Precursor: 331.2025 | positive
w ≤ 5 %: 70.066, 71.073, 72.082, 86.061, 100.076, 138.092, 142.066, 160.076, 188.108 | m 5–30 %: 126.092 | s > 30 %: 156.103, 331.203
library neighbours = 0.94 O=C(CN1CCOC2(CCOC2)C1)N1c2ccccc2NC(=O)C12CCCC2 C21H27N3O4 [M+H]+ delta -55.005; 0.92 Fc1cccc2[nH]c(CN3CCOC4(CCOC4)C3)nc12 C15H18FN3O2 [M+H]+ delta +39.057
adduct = [M+H]+
candidate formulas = C17H31O4P (-2.3 ppm), C19H26N2O3 (+2.7 ppm), C13H28F2N2O5 (-4.3 ppm), C19H26F4 (-5.6 ppm); 25 CHNOPSFCl formulas within 10 ppm
formula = C19H26N2O3
precursor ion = C19H27N2O3+
rdbe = 8
groups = amide; tertiary amine; benzene ring; morpholine
smiles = O=C(CCN1CCOC2(CCOC2)C1)N1CCc2ccccc2C1
instrument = Bruker timsTOF Pro 2
collision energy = 20/40/60 eV combined
ccs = 183.1
